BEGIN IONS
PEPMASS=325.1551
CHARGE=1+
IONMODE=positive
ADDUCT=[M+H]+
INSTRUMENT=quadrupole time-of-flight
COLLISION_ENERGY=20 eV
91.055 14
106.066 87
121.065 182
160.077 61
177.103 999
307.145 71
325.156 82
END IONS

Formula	C19H20N2O3
Groups	amide, lactam, methoxy, benzene ring
Smiles	COc1ccccc1CC(=O)NC1CCN(c2ccccc2)C1=O
Name	2-(2-methoxyphenyl)-N-(2-oxo-1-phenylpyrrolidin-3-yl)acetamide
